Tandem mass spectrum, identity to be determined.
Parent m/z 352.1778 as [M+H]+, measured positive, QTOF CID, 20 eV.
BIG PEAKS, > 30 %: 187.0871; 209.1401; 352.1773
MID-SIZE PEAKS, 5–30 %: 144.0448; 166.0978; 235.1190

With [M+H]+ as the ion type, we get M = 352.1778 - 1.0073 = 351.1705.
Of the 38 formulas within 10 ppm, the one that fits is C19H21N5O2 (+2.8 ppm, RDBE 12).
Assign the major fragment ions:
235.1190 C11H15N4O2+, loss of C8H7N
209.1401 C10H17N4O+, loss of C9H5NO
187.0871 C11H11N2O+, loss of C8H11N3O
166.0978 C8H12N3O+, loss of C11H10N2O
144.0448 C9H6NO+, loss of C10H16N4O
Candidate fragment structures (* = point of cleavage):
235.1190 *C(=O)N1CCOC(c2ccnc(N(C)C)n2)C1
209.1401 *N1CCOC(c2ccnc(N(C)C)n2)C1
144.0448 *C(=O)c1cc2ccccc2[nH]1
Which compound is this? 4-[4-(1H-indole-2-carbonyl)morpholin-2-yl]-N,N-dimethylpyrimidin-2-amine, C19H21N5O2, SMILES CN(C)c1nccc(C2CN(C(=O)c3cc4ccccc4[nH]3)CCO2)n1.
